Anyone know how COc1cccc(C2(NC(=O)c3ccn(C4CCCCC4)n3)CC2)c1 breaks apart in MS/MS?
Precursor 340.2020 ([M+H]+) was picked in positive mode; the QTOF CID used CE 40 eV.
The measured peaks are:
tall, 30-100%: [95.025 164.108]
medium, 5-30%: [91.055 147.081]
short, 0-5%: [109.066 117.071]
